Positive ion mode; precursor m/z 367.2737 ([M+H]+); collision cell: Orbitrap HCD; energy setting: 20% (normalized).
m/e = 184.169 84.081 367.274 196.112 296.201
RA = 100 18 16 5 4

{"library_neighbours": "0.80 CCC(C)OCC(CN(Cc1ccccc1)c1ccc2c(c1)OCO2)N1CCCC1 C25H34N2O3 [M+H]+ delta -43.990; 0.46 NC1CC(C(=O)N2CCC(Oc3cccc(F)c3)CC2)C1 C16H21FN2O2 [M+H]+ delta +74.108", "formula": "C24H34N2O", "fragments": "196.112 C14H14N+, 184.169 C11H22NO+, 84.081 C5H10N+", "smiles": "CC(C)COCC(CN(Cc1ccccc1)c1ccccc1)N1CCCC1", "name": "bepridil"}
